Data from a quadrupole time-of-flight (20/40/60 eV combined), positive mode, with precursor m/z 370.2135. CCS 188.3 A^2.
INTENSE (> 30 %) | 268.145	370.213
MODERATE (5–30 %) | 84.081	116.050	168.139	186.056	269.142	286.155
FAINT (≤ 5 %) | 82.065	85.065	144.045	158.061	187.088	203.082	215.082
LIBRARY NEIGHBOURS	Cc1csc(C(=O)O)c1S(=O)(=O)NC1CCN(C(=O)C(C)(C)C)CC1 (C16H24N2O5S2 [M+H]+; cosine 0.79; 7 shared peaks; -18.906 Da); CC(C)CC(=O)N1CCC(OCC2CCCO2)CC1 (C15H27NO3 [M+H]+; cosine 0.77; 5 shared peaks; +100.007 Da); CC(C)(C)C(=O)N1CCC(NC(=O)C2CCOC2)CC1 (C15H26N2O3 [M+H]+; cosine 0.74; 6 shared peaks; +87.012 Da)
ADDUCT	[M+H]+
FORMULA	C21H27N3O3
GROUPS	amide, benzene ring, piperidine
SMILES	Cc1oc(-c2ccccc2)nc1C(=O)NC1CCN(C(=O)C(C)(C)C)CC1
